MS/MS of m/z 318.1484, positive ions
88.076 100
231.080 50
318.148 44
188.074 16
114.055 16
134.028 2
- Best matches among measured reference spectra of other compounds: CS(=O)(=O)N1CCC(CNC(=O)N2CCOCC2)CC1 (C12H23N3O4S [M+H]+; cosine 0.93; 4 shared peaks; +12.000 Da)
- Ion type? [M+H]+
- Formula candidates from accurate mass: C13H23N3O4S (+0.6 ppm), C13H20F5NO2 (-0.9 ppm), C8H18F3N7O3 (-3.8 ppm), C14H24FN3S2 (+4.9 ppm), C13H23F4NOS (-8.0 ppm); 43 CHNOPSFCl formulas within 10 ppm
- Composition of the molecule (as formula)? C13H23N3O4S
- Precursor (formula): C13H24N3O4S+
- Please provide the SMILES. O=C(NC1CCCN(S(=O)(=O)C2CC2)C1)N1CCOCC1
- Substance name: N-[(3R)-1-(cyclopropanesulfonyl)piperidin-3-yl]morpholine-4-carboxamide
- Which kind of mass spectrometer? Bruker timsTOF Pro 2
- Which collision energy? 20 eV
- CCS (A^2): 170.0
